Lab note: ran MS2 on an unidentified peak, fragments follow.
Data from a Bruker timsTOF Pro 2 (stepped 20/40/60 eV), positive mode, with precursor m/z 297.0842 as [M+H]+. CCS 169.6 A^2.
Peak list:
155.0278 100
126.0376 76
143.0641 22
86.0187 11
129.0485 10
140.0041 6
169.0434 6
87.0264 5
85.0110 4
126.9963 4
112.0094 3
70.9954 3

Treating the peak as [M+H]+ leaves a neutral of 297.0842 - 1.0073 = 296.0769 Da.
Formula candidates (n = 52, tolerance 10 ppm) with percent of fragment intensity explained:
C12H16N4OS2 +1.3 ppm, 100%
C9H17FN4O2S2 -2.6 ppm, 100%
C10H21N2O2PS2 -4.3 ppm, 100%
C9H14F2N4O3S +4.9 ppm, 100%
C14H17ClN2OS +6.5 ppm, 100%
Coverage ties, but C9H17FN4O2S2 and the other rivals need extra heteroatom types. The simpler C12H16N4OS2 is right (+1.3 ppm; RDBE 7).
How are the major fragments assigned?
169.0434 C7H9N2OS+, loss of C5H8N2S
155.0278 C6H7N2OS+, loss of C6H10N2S
143.0641 C6H11N2S+, loss of C6H6N2OS
140.0041 C5H4N2OS+, loss of C7H13N2S
129.0485 C5H9N2S+, loss of C7H8N2OS
126.9963 C4H3N2OS+, loss of C8H14N2S
126.0376 C6H8NS+, loss of C6H9N3OS
Fragment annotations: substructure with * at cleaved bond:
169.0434 *C(=O)NCc1nc(C)c(C)s1
155.0278 *C(=O)Nc1ncc(CC)s1
143.0641 *NCc1nc(C)c(C)s1
140.0041 *Cc1cnc(NC(*)=O)s1
Spectrum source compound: CCc1cnc(NC(=O)NCc2nc(C)c(C)s2)s1, C12H16N4OS2.
